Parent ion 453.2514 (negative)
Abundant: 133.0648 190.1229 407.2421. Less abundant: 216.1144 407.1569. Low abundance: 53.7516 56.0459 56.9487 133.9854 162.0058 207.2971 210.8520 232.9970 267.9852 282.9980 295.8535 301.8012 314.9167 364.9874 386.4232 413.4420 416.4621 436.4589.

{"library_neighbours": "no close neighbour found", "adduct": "[M+HCOO]-", "candidate_formulas": "C11H31F3N10O3 (-0.2 ppm), C24H32N4O2 (+1.6 ppm), C22H42Cl2O2 (-7.3 ppm), C18H37FN4O3S (-9.4 ppm); 45 CHNOPSFCl formulas within 10 ppm", "formula": "C24H32N4O2", "fragments": "407.2421 C24H31N4O2-, 190.1229 C12H16NO-, 133.0648 C9H9O-", "groups": "urea; benzene ring; pyridine; morpholine; pyrrolidine", "smiles": "Cc1cc(CNC(=O)N2CCOC(CCc3ccccc3)C2)cc(N2CCCC2)n1", "instrument": "Bruker timsTOF Pro 2", "collision_energy": "stepped 20/40/60 eV", "ccs": "215.0"}
